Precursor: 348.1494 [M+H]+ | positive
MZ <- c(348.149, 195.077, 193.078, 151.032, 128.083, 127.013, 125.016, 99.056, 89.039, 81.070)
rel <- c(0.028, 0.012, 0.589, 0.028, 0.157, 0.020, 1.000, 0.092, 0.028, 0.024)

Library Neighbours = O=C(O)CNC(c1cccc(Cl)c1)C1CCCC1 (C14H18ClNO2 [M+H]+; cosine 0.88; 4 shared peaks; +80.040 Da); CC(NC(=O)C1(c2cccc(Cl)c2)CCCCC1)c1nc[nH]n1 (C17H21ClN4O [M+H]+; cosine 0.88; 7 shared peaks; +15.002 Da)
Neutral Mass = 347.1401
Formula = C18H22ClN3O2
Fragments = 193.078 C12H14Cl+, 128.083 C5H10N3O+, 125.016 C7H6Cl+
Diagnostic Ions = 125.016 = chlorobenzyl
Smiles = CCc1nnc(CNC(=O)C2(c3ccc(Cl)cc3)CCCCC2)o1
Instrument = Bruker timsTOF Pro 2
Collision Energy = stepped 20/40/60 eV
Ccs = 260.3
